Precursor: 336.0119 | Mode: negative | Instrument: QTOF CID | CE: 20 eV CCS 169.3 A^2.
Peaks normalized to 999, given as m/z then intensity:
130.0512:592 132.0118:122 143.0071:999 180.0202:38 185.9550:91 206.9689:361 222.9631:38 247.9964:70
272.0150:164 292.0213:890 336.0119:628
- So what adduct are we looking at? [M-H]-
- What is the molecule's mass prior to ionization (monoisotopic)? 337.0187
- Formula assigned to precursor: C12H12ClFNO5S-
- Annotate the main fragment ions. 292.0213 C11H12ClFNO3S-; 272.0150 C11H11ClNO3S-; 247.9964 C9H8ClFNO2S-; 206.9689 C7H5ClFO2S-; 185.9550 C7H3ClO2S-; 143.0071 C7H5ClF-; 132.0118 C4H6NO2S-; 130.0512 C5H8NO3-
- State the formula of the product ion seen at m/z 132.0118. C4H6NO2S-
- Which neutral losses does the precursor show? CO2 (carbon dioxide) to 292.0213
- Proposed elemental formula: C12H13ClFNO5S
- Unsaturation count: 6
- Which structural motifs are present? carboxylic acid; sulfonamide; benzene ring; morpholine; aryl fluoride; aryl chloride
- Suggested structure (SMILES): c1(CS(=O)(=O)N2CCOCC2C(=O)O)c(F)cccc1Cl
